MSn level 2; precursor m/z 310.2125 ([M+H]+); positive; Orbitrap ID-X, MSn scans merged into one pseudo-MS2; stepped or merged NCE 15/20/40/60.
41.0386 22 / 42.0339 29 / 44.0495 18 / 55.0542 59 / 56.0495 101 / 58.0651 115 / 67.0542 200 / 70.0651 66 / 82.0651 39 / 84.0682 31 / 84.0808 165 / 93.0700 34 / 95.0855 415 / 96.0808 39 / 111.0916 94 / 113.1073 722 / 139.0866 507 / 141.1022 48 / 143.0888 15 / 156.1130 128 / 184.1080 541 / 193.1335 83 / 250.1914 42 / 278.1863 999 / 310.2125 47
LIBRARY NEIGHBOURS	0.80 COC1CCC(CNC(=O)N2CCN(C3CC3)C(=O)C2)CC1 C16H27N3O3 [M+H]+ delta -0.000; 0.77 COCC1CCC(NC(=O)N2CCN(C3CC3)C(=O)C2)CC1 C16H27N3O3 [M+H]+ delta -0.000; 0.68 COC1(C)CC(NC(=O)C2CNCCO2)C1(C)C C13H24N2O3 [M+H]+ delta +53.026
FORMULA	C16H27N3O3
NEUTRAL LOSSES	CH4O (methanol) to 278.1863
GROUPS	lactam, methoxy, urea, piperazine
SMILES	COC1(CNC(=O)N2CCN(C3CC3)C(=O)C2)CCCCC1
